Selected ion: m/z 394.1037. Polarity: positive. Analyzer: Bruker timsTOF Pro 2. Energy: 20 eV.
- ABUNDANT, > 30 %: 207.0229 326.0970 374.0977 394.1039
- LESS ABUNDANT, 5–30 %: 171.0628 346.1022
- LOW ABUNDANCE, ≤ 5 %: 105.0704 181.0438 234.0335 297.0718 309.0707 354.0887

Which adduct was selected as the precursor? [M+H]+
Anyone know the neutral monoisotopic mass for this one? 393.0959
Give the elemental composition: C18H17F2N3O3S
Any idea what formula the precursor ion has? C18H18F2N3O3S+
Number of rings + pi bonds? 11
Structure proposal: Cc1c(C(=O)NCCc2ccc(OC(F)F)cc2)sc2ncn(C)c(=O)c12
